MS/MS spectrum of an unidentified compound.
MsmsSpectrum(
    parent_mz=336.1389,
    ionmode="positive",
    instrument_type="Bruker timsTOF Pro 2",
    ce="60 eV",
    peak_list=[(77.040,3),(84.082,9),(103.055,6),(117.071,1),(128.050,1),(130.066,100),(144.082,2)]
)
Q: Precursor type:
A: [M+H]+
Q: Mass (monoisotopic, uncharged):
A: 335.1304
Q: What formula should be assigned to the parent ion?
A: C16H22N3O3S+
Q: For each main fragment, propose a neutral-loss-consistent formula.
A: 130.066 C9H8N+; 84.082 C5H10N+
Q: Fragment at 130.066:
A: C9H8N+
Q: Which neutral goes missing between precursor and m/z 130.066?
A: C7H14N2O3S
Q: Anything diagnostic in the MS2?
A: 84.082 = tetrahydropyridinium (piperidine type), 77.040 = phenyl
Q: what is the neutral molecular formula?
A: C16H21N3O3S
Q: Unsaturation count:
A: 8
Q: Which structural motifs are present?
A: amide, sulfonamide, benzene ring, indole, piperidine
Q: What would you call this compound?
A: 1-[3-(1H-indol-5-yl)propanoyl]piperidine-3-sulfonamide
Q: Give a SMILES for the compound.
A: NS(=O)(=O)C1CCCN(C(=O)CCc2ccc3[nH]ccc3c2)C1
